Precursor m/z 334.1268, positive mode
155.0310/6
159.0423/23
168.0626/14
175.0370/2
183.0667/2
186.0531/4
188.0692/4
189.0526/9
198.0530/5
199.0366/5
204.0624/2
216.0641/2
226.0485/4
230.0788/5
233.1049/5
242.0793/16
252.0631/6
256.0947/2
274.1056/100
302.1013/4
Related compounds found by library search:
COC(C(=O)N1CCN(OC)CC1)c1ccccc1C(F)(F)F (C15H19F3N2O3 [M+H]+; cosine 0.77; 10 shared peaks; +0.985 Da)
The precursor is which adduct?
[M+H]+
What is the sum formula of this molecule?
C15H18F3NO4
Report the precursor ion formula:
C15H19F3NO4+
Can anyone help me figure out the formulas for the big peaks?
274.1056 C13H15F3NO2+; 242.0793 C12H11F3NO+; 159.0423 C8H6F3+
Functional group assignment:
amide, alcohol, methoxy, benzene ring, pyrrolidine, trifluoromethyl
Annotation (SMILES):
C(=O)(C(OC)c1ccccc1C(F)(F)F)N1CC(O)C(OC)C1
MS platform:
Bruker timsTOF Pro 2
CE:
40 eV
Collision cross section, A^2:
164.4
